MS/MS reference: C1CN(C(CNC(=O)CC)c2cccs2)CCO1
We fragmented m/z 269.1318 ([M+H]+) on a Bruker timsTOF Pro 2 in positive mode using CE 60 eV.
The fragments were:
65.038 16
82.065 14 C5H8N+
92.050 15 C6H6N+
93.057 91 C6H7N+
97.011 100 C5H5S+
99.026 90 C5H7S+
109.011 22 C6H5S+
126.037 68 C6H8NS+
Ion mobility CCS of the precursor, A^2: 156.5
